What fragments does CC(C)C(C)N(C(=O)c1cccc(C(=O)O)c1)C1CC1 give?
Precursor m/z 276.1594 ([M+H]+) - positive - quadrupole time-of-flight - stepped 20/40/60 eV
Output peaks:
93.0343 (21), 121.0294 (216), 149.0245 (999), 206.0825 (145)
CCS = 164.6
